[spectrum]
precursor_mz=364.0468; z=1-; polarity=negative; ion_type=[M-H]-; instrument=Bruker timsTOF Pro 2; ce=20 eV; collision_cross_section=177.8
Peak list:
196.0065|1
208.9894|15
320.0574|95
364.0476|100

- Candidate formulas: C14H14F3NO5S (-1.1 ppm), C19H11NO7 (+1.4 ppm), C10H20ClNO9S (-1.8 ppm), C14H12ClF4N3O2 (-3.7 ppm), C15H19Cl2FNO2P (+7.2 ppm); 135 CHNOPSFCl formulas within 10 ppm
- Chemical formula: C14H14F3NO5S
- Which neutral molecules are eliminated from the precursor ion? CO2 (carbon dioxide) to 320.0574
- Connectivity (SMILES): O=C(O)C1CCCN(C(=O)c2ccc(S(=O)(=O)C(F)(F)F)cc2)C1
- Chemical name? 1-(4-trifluoromethanesulfonylbenzoyl)piperidine-3-carboxylic acid
